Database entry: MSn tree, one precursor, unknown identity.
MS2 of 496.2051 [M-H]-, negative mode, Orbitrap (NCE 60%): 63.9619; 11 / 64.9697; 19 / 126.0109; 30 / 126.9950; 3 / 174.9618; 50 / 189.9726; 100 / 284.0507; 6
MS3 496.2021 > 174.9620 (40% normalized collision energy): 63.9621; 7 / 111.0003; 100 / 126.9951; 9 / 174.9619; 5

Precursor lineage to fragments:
C24H35ClN3O4S- -(C18H31N3O2)-> C6H4ClO2S-
Q: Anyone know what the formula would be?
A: C24H36ClN3O4S
Q: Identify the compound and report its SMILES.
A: CC(C)C(NC(=O)C1CCC(CNS(=O)(=O)c2ccc(Cl)cc2)CC1)C(=O)N1CCCCC1
